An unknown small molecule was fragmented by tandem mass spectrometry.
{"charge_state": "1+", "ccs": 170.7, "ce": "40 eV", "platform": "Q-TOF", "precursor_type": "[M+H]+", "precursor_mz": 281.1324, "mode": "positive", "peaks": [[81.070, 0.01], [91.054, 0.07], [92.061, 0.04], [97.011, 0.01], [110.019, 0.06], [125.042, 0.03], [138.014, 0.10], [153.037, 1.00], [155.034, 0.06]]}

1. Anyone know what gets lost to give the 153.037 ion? C6H12N2O
2. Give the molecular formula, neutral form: C14H20N2O2S
3. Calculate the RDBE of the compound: 6
4. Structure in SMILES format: CCc1sc(C(=O)NC2CCNC(=O)CC2)cc1C
